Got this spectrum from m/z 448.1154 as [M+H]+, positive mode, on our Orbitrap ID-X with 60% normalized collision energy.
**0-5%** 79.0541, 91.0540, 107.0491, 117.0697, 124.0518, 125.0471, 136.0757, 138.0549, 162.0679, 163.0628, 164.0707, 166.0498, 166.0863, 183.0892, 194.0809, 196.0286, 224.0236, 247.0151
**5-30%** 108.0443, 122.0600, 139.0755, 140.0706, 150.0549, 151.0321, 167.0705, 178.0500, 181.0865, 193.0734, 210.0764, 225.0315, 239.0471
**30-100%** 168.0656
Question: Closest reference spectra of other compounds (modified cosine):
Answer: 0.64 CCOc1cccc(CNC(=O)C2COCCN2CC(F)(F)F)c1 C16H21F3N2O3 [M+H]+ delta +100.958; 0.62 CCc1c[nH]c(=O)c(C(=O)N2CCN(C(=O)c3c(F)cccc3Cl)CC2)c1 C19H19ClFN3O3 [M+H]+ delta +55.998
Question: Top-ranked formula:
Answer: C22H22ClNO7
Question: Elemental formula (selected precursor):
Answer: C22H23ClNO7+
Question: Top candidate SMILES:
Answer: COc1cc(NC(=O)COc2cc3oc(=O)c(C)c(C)c3cc2Cl)cc(OC)c1OC
